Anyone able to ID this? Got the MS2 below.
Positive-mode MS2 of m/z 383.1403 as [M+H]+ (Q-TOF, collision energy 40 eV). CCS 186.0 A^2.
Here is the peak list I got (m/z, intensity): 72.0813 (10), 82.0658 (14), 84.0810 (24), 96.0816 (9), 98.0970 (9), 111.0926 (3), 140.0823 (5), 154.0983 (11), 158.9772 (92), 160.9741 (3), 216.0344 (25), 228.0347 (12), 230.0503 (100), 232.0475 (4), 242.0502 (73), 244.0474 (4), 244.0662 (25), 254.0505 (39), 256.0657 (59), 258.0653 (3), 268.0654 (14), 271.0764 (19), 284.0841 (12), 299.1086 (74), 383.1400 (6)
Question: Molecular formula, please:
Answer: C18H24Cl2N4O
Question: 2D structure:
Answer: Cc1nc(CN2CCCN(CCCc3c(Cl)cccc3Cl)CC2)no1
